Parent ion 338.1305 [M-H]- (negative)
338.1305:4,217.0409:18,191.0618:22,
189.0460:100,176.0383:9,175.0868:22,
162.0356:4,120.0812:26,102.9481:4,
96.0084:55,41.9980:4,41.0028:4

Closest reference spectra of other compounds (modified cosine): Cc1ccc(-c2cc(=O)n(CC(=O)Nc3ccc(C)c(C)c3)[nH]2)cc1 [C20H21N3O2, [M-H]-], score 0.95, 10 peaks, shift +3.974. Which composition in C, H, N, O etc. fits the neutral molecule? C19H18FN3O2. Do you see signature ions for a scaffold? 41.9980 = cyanate. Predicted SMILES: Cc1ccc(C)c(NC(=O)Cn2[nH]c(-c3ccc(F)cc3)cc2=O)c1. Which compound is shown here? N-(2,5-DIMETHYLPHENYL)-2-[3-(4-FLUOROPHENYL)-5-OXO-2,5-DIHYDRO-1H-PYRAZOL-1-YL]ACETAMIDE. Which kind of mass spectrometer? Orbitrap ID-X. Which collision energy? NCE 45%.
